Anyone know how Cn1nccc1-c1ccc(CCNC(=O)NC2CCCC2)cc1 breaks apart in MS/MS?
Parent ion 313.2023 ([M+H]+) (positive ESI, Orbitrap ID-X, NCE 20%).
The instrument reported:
[185.107, 113] C12H13N2+ / [202.133, 37] C12H16N3+ / [228.113, 92] C13H14N3O+ / [313.202, 999] C18H25N4O+
